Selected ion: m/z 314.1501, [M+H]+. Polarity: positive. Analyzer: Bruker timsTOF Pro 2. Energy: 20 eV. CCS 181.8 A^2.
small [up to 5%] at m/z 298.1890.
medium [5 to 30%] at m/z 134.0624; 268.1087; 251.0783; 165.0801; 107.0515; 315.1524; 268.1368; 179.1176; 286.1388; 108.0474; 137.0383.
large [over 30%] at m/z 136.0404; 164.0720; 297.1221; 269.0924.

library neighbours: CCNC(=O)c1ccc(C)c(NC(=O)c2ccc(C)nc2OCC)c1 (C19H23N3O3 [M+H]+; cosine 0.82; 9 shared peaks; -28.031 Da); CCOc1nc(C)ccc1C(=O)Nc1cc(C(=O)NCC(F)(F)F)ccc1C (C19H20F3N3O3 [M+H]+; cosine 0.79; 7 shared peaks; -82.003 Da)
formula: C17H19N3O3
fragments: 269.0924 C15H13N2O3+, 164.0720 C9H10NO2+, 136.0404 C7H6NO2+
smiles: O=C(N)c1ccc(C)c(NC(=O)c2ccc(C)nc2OCC)c1
